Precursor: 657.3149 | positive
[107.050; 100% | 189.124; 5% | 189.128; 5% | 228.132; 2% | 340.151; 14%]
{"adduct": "[2M+Na]+", "formula": "C18H23NO4", "diagnostic_ions": "107.050 = hydroxybenzyl", "rdbe": "8", "groups": "carboxylic acid, amide, benzene ring", "smiles": "O=C(O)C1(C(=O)NCc2ccc(OC3CCCCC3)cc2)CC1", "instrument": "Bruker timsTOF Pro 2", "collision_energy": "60 eV", "ccs": "260.0"}
